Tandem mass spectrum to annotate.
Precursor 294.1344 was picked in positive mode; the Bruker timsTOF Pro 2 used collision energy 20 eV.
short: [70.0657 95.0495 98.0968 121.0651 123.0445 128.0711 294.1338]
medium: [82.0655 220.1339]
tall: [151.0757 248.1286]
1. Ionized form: [M+H]+
2. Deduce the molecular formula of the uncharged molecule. C15H19NO5
3. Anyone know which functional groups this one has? carboxylic acid, amide, benzene ring
4. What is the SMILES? OC(=O)C1(NC(=O)COc2ccccc2OCC)CCC1
